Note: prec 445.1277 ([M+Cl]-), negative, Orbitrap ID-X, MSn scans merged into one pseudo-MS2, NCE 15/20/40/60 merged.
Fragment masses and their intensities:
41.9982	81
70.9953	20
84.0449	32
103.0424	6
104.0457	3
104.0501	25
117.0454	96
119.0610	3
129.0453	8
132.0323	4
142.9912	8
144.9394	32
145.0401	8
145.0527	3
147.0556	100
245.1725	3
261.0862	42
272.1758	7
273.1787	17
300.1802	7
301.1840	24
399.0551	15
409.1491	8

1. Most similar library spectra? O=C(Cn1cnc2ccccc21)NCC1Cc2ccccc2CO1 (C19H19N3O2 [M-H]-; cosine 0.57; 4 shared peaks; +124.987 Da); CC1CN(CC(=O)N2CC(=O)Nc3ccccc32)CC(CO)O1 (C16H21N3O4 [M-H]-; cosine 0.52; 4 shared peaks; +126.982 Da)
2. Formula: C21H22N4O5
3. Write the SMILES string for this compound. O=C(NCCCC(=O)NCc1ccc2c(c1)OCO2)N1CC(=O)Nc2ccccc21
